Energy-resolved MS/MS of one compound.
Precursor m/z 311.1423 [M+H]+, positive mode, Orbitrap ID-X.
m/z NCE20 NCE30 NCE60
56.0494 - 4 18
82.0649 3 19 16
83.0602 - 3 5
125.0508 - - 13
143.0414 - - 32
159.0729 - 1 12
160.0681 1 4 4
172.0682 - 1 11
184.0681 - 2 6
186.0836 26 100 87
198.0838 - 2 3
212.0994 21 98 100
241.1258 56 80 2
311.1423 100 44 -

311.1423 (C13H17F2N6O+) is most intense at low collision energy but is overtaken by 212.0994 (C10H12F2N3+) at high collision energy.
- Assigned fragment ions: 241.1258 C11H15F2N4+; 212.0994 C10H12F2N3+; 186.0836 C8H10F2N3+; 172.0682 C7H8F2N3+; 143.0414 C6H5F2N2+; 125.0508 C6H6FN2+; 82.0649 C5H8N+; 56.0494 C3H6N+
- Provide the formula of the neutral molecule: C13H16F2N6O
- Resolved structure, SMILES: Cc1nc(C(F)F)cc(N2CCN(Cc3ncon3)CC2)n1
